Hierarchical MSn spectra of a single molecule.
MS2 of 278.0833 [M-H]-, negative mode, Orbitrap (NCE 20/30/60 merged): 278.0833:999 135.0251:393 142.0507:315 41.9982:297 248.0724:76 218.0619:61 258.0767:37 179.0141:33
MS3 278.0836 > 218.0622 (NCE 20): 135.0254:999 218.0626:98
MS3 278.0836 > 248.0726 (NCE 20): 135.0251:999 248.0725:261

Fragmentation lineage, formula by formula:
C14H13FNO4- -(C2H4O2)-> C12H9FNO2-
C14H13FNO4- -(CH2O)-> C13H11FNO3-
1. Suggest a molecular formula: C14H14FNO4
2. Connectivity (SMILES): c12occc1cc(F)cc2C(=O)NC1(CO)CCOC1
